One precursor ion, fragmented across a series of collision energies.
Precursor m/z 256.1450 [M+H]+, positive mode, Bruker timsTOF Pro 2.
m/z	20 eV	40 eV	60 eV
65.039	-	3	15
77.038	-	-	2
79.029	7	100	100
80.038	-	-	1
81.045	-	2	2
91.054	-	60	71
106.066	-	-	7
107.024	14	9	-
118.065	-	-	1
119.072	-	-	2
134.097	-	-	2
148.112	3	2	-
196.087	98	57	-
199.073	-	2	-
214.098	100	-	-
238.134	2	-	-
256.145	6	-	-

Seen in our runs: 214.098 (C12H12N3O+) tops the low-energy scan, 79.029 (C4H3N2+) tops the high-energy scan.
Q: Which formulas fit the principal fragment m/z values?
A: 214.098 C12H12N3O+; 196.087 C12H10N3+; 107.024 C5H3N2O+; 91.054 C7H7+; 79.029 C4H3N2+
Q: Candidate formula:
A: C15H17N3O
Q: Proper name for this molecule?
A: N-(2-methylphenyl)-N-(propan-2-yl)pyrazine-2-carboxamide
Q: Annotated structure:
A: Cc1ccccc1N(C(=O)c1cnccn1)C(C)C
